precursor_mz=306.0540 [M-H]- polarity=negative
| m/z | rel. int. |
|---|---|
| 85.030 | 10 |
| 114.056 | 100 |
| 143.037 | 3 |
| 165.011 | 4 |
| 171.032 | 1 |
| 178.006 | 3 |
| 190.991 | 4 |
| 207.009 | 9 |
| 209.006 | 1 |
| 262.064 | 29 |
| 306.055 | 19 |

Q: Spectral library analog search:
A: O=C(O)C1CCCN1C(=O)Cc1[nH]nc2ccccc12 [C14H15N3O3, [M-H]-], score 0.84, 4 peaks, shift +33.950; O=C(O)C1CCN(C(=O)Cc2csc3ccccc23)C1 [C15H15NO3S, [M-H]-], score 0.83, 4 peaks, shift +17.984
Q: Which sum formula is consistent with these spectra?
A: C15H14ClNO4
Q: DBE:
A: 9
Q: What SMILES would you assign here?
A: c12ccc(Cl)cc1occ2CC(=O)N1CC(C)(C(=O)O)C1
Q: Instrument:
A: Bruker timsTOF Pro 2
Q: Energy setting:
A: 20/40/60 eV combined
Q: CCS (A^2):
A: 175.5
